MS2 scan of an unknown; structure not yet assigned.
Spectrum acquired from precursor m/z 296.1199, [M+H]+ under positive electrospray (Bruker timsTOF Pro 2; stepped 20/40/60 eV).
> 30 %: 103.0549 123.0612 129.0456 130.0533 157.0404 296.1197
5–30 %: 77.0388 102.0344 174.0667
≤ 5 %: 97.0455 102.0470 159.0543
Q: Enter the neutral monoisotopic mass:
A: 295.1121
Q: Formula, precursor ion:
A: C17H15FN3O+
Q: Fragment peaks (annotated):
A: 174.0667 C9H8N3O+, 159.0543 C9H7N2O+, 157.0404 C9H5N2O+, 123.0612 C8H8F+, 77.0388 C6H5+
Q: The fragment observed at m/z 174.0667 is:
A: C9H8N3O+
Q: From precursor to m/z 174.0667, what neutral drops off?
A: C8H7F
Q: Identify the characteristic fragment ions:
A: 77.0388 = phenyl
Q: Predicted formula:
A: C17H14FN3O
Q: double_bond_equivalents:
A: 12
Q: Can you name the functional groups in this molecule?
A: amide; benzene ring; aryl fluoride
Q: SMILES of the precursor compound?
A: O=C(NCCc1ccc(F)cc1)c1ccc2nccnc2c1
